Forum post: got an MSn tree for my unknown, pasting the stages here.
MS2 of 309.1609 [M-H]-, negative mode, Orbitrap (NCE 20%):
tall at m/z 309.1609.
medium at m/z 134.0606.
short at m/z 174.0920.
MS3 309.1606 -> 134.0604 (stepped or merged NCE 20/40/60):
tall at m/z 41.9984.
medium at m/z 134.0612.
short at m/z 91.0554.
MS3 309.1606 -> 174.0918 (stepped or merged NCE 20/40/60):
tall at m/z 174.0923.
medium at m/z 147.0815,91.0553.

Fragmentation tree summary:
C19H21N2O2- -(C11H13NO)-> C8H8NO-
C19H21N2O2- -(C8H9NO)-> C11H12NO-
formula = C19H22N2O2
smiles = Cc1ccccc1C(=O)NCC(C)NC(=O)c1ccccc1C
